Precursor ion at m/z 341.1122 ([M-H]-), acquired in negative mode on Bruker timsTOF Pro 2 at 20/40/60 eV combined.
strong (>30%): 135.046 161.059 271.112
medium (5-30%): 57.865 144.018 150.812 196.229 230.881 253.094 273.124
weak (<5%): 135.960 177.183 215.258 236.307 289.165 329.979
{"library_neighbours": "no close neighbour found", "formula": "C16H17F3N2O3", "smiles": "Cc1ccc(-c2cnc(CCC(=O)NCC(O)C(F)(F)F)o2)cc1", "name": "3-[5-(4-methylphenyl)-1,3-oxazol-2-yl]-N-(3,3,3-trifluoro-2-hydroxypropyl)propanamide"}
